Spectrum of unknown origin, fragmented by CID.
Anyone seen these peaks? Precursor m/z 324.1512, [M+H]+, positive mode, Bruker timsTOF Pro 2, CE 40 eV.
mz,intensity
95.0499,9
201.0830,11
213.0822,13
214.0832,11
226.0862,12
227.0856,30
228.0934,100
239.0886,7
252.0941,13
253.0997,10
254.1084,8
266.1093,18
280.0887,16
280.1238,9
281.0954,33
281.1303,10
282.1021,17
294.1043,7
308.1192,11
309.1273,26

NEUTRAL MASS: 323.1434
NEUTRAL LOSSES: CH3 (a methyl radical) to 309.1273
FORMULA: C19H18FN3O
RDBE: 12
SMILES: c1c(-c2ccc(F)cc2)nnc2c1CN(C(=O)C#CC(C)C)CC2
NAME: 1-[3-(4-fluorophenyl)-5H,6H,7H,8H-pyrido[4,3-c]pyridazin-6-yl]-4-methylpent-2-yn-1-one
